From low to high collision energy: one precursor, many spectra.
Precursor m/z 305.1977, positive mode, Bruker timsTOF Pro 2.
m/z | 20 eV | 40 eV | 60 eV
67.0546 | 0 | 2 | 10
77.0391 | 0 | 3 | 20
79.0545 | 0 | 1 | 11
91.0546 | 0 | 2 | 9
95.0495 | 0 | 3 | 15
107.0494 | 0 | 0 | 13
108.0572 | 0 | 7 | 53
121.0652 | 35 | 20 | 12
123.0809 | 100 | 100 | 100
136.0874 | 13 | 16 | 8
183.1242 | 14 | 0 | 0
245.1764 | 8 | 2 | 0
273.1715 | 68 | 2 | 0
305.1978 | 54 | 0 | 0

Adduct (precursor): [M+H]+. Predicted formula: C16H24N4O2. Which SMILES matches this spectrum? CCc1ccc(C(C)NC2CCc3nc(COC)nn3C2)o1.
